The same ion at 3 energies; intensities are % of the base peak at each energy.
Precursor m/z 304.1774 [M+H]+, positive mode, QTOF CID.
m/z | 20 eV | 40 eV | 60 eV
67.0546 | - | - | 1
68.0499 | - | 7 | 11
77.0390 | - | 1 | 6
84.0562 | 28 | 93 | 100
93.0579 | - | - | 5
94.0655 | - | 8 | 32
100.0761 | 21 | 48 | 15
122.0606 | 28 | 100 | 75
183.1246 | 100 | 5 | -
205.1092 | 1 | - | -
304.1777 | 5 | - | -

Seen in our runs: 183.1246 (C8H15N4O+) tops the low-energy scan, 84.0562 (C3H6N3+) tops the high-energy scan.
Annotated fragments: 183.1246 C8H15N4O+, 122.0606 C7H8NO+, 100.0761 C5H10NO+, 94.0655 C6H8N+, 84.0562 C3H6N3+, 68.0499 C4H6N+. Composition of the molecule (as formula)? C15H21N5O2. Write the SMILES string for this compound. COC1CC(c2nncn2C)N(C(=O)c2[nH]c(C)cc2C)C1.
